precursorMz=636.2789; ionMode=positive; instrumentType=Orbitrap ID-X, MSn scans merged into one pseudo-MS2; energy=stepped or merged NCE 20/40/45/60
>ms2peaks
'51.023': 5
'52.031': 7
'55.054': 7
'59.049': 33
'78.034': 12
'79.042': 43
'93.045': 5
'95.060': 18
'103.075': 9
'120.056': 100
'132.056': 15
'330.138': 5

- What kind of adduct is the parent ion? [M]+
- Molecular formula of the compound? C30H43ClN5O8+
- Proposed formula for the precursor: C30H43ClN5O8+
- Enter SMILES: COCCOCCOCCOCCOC(=O)OC[n+]1ccc(NC(=NCCCCCCOc2ccc(Cl)cc2)NC#N)cc1
- Compound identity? Teglarinad
